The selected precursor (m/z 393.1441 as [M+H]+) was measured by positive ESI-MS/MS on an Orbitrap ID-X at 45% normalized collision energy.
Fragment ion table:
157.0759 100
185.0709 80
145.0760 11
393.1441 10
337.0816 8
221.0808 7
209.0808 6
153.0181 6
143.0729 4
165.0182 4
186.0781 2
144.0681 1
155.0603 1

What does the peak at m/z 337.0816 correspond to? C18H13N2O5+. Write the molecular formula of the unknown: C22H20N2O5. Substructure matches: amide; ketone; phenol; benzene ring; pyridine. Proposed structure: CC1(C)CC(=O)c2c(O)cc(OCC(=O)Nc3cccc4ncccc34)cc2O1.
